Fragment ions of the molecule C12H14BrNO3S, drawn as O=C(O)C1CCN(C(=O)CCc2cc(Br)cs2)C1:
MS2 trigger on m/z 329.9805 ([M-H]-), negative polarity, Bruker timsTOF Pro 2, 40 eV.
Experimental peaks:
ms2 <- data.frame(mz = c(78.9191, 82.0302, 114.0555),
  RelativeIntensity = c(100, 3, 54),
  ann = c("Br-", "C4H4NO-", "C5H8NO2-"))
